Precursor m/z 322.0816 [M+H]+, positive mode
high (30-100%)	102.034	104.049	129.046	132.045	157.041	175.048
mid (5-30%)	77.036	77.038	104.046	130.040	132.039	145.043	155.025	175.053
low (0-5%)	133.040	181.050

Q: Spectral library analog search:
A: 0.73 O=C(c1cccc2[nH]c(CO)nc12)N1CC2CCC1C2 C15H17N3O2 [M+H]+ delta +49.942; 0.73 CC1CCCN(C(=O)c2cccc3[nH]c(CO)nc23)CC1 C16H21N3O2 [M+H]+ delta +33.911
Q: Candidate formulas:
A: C17H11N3O4 (-2.0 ppm), C10H17ClN5O3P (-4.5 ppm), C8H18F2N3O4PS (+6.1 ppm), C12H14ClF6N (+7.6 ppm), C9H20FNO6S2 (+8.5 ppm); 71 CHNOPSFCl formulas within 10 ppm
Q: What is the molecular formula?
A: C17H11N3O4
Q: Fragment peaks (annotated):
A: 157.041 C9H5N2O+, 132.045 C8H6NO+, 102.034 C7H4N+
Q: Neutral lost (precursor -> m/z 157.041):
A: C8H7NO3
Q: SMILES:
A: N#Cc1ccc(OCC(=O)Nc2cccc3c2C(=O)NC3=O)cc1
Q: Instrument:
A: Bruker timsTOF Pro 2
Q: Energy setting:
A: 40 eV
Q: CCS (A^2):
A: 178.7
